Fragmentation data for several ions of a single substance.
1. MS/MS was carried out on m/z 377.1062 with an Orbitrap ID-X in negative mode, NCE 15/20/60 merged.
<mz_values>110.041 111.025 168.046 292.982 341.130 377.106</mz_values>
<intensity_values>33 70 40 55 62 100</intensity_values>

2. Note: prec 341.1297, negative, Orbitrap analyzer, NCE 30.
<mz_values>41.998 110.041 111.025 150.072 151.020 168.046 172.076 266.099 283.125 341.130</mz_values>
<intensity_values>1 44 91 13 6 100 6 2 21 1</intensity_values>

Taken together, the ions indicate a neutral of 342.1368 from 377.1062 as [M+Cl]-, 342.1370 from 341.1297 as [M-H]-.
What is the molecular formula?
C19H19FN2O3
Formula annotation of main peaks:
from the [M-H]- precursor, 283.125 C17H16FN2O-; 172.076 C11H10NO-; 168.046 C8H7FNO2-; 150.072 C9H9FN-; 111.025 C6H4FO-
Name:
rac-2-(4-fluorophenoxy)-N-[(2R,3S)-6-oxo-2-phenylpiperidin-3-yl]acetamide
SMILES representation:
O=C(COc1ccc(F)cc1)NC1CCC(=O)NC1c1ccccc1
